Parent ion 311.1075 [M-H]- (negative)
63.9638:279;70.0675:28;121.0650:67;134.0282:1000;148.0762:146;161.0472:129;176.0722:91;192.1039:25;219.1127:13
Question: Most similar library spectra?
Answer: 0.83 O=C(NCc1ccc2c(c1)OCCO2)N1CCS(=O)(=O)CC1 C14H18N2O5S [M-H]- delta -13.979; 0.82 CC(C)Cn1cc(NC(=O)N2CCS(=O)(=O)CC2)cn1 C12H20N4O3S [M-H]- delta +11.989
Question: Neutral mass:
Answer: 312.1144
Question: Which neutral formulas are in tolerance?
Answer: C14H26ClFS2 (-0.2 ppm), C13H18FN4O2P (-1.2 ppm), C14H20N2O4S (+1.3 ppm), C12H22F2N2OS2 (+2.0 ppm), C11H18F6O3 (-4.0 ppm); 51 CHNOPSFCl formulas within 10 ppm
Question: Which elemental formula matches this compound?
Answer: C14H20N2O4S
Question: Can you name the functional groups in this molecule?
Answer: sulfone, methoxy, urea, benzene ring
Question: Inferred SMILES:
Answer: COc1cc(C)cc(CNC(=O)N2CCS(=O)(=O)CC2)c1
Question: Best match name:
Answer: N-[(3-methoxy-5-methylphenyl)methyl]-1,1-dioxo-1lambda6-thiomorpholine-4-carboxamide
Question: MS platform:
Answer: Bruker timsTOF Pro 2
Question: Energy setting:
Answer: 40 eV
Question: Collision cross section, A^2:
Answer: 171.2
